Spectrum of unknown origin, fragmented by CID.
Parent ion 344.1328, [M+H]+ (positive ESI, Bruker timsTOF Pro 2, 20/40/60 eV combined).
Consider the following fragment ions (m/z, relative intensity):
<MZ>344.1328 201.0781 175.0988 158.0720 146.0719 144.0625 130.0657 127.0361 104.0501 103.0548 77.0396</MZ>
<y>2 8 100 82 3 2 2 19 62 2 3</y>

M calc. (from [M+H]+): 344.1328 - 1.0073 = 343.1255 Da
With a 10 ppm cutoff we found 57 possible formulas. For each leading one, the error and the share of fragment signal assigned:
C14H16F3N5O2 -0.3 ppm, 100%
C17H15F2N5O +3.1 ppm, 100%
C11H17F4N5O3 -3.6 ppm, 100%
Although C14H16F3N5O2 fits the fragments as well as C17H15F2N5O does, the formula is C17H15F2N5O (+3.1 ppm, RDBE 12).
Main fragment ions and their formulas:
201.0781 C10H9N4O+, loss of C7H7F2N
127.0361 C7H5F2+, loss of C10H11N5O
Portions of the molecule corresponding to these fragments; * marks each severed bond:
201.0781 *C(=O)NCc1nc(-c2ccccc2)n[nH]1
127.0361 *Cc1cc(F)ccc1F
Compound: 1-[(2,5-difluorophenyl)methyl]-3-[(3-phenyl-1H-1,2,4-triazol-5-yl)methyl]urea. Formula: C17H15F2N5O. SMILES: c1(F)ccc(F)cc1CNC(=O)NCc1nc(-c2ccccc2)n[nH]1.
